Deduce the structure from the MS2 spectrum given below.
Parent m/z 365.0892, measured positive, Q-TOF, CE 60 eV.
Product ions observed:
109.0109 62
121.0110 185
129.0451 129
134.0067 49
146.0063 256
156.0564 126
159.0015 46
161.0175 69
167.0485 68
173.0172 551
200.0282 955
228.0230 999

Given [M+H]+, one obtains M = 365.0892 - 1.0073 = 364.0819 Da.
Elemental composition C16H14F2N4O2S (+3.8 ppm, RDBE 11), picked from 139 formulas within 10 ppm.
Main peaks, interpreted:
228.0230 C11H6N3OS+, loss of C5H9F2NO
200.0282 C10H6N3S+, loss of C6H9F2NO2
Bond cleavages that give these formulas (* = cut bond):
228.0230 *C(=O)c1cnn2c(-c3cccs3)ccnc12
200.0282 *c1cnn2c(-c3cccs3)ccnc12
In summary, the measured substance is O=C(c1cnn2c(-c3cccs3)ccnc12)N1CCOCC(F)(F)C1, of composition C16H14F2N4O2S.
